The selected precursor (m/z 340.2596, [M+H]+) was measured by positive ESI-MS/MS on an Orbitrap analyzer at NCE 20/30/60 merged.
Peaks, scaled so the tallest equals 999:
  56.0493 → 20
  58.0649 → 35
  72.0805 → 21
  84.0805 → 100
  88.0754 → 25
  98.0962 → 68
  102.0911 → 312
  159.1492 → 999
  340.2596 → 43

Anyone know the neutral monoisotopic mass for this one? 339.2522
Deduce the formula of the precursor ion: C18H34N3O3+
Which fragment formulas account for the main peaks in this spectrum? 159.1492 C8H19N2O+; 102.0911 C5H12NO+; 98.0962 C6H12N+; 84.0805 C5H10N+; 58.0649 C3H8N+
Formula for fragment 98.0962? C6H12N+
What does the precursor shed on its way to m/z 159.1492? C10H15NO2
What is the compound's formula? C18H33N3O3
rdbe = 4
Functional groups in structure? alcohol; tertiary amine; urea; piperazine
In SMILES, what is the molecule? CC1CN(C(=O)NCC2CCOC3(CCC3)C2)CC(C)N1CCO
